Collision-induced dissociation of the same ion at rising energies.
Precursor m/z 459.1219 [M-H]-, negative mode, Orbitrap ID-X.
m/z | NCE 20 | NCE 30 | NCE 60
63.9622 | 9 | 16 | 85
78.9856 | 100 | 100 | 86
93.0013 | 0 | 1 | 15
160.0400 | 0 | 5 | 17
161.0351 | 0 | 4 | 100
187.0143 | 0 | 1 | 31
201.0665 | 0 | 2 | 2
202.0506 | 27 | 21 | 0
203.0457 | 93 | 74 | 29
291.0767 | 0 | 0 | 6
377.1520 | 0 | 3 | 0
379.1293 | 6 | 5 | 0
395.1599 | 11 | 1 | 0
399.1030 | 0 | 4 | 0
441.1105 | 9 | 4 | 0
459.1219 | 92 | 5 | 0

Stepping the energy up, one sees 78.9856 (CH3O2S-) lose its lead to 161.0351 (C8H5N2O2-).
Question: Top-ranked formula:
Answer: C22H24N2O7S
Question: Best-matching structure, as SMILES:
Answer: CCOc1cc(C(CS(C)(=O)=O)N2C(=O)c3cccc(NC(C)=O)c3C2=O)ccc1OC
Question: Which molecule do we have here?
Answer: Apremilast
